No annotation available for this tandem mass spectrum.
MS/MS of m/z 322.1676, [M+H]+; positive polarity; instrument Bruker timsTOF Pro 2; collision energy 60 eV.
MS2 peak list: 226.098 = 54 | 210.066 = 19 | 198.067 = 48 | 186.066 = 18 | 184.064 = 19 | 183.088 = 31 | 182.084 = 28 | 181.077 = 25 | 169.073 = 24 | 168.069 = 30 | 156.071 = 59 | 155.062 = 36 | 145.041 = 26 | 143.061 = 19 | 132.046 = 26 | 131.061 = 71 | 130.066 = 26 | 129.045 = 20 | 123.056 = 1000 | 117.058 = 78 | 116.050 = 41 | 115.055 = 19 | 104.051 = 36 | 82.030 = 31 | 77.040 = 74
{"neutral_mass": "321.1590", "precursor_ion": "C18H20N5O+", "diagnostic_ions": "77.040 = phenyl", "formula": "C18H19N5O", "smiles": "Cc1cc(C(=O)Nc2cc(C3CC3)nn2-c2ccccc2)n(C)n1"}
